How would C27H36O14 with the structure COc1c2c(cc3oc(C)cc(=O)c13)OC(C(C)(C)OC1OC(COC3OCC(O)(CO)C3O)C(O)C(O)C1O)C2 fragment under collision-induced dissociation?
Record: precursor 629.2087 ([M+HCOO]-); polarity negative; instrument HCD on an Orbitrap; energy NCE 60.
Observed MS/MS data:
{(59.0135, 999)  (71.0135, 578)  (73.0291, 283)  (85.0291, 66)  (89.0241, 736)  (97.0292, 37)  (99.0085, 477)  (101.0241, 290)  (113.0243, 80)  (125.0241, 48)  (131.0348, 42)  (191.0560, 50)  (239.0715, 114)  (256.0737, 41)  (257.0820, 40)  (271.0975, 646)}
